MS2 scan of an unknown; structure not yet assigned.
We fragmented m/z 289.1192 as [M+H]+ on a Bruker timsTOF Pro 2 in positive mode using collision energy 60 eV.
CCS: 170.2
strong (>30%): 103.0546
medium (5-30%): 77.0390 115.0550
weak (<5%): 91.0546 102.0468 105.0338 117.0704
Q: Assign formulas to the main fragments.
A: 77.0390 C6H5+
Q: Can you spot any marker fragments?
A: 77.0390 = phenyl
Q: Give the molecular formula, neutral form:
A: C15H16N2O4
Q: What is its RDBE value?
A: 9
Q: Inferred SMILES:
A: Cc1nc(CCC(=O)NCC(=O)O)oc1-c1ccccc1
Q: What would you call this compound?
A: 2-[3-(4-methyl-5-phenyl-1,3-oxazol-2-yl)propanamido]acetic acid
